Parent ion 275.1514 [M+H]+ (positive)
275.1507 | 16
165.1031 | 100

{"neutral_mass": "274.1430", "formula": "C14H18N4O2", "fragments": "165.1031 C9H13N2O+", "rdbe": "8", "smiles": "Cn1cc(C(=O)Nc2ccncc2O)c(C(C)(C)C)n1", "instrument": "Bruker timsTOF Pro 2", "collision_energy": "20 eV", "ccs": "169.3"}
